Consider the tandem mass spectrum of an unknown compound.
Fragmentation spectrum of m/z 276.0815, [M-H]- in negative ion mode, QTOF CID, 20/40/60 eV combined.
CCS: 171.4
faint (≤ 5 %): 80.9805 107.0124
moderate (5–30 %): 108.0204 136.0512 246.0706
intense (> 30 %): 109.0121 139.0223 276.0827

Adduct [M-H]- -> M = 276.0815 + 1.0073 = 277.0888 Da
32 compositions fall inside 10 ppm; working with C13H15N3O2S (+1.0 ppm; RDBE 8).
The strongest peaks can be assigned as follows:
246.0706 C12H12N3OS-, loss of formaldehyde (CH2O)
139.0223 C7H7OS-, loss of C6H7N3O
136.0512 C6H6N3O-, loss of C7H8OS
109.0121 C6H5S-, loss of C7H9N3O2
108.0204 C4H2N3O-, loss of C9H12OS
We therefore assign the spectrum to CCn1cc(NC(=O)c2cc3c(s2)CCOC3)cn1, a compound of formula C13H15N3O2S.
